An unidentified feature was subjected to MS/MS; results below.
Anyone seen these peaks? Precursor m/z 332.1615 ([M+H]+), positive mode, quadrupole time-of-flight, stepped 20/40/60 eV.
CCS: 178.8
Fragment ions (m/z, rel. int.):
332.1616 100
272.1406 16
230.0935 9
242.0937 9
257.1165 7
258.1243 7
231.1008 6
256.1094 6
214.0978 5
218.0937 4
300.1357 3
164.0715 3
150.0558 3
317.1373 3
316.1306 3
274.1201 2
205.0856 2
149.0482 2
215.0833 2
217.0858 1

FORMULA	C17H21N3O4
SMILES	COC(=O)C1CCc2nnc(-c3ccc(OC)cc3OC)n2CC1
NAME	methyl 3-(2,4-dimethoxyphenyl)-5H,6H,7H,8H,9H-[1,2,4]triazolo[4,3-a]azepine-7-carboxylate
